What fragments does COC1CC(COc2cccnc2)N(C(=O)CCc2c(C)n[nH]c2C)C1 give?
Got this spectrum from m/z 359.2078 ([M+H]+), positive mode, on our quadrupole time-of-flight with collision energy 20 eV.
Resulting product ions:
high (>30%): [264.171]
mid (5-30%): [156.102; 359.208]
CCS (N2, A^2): 178.6
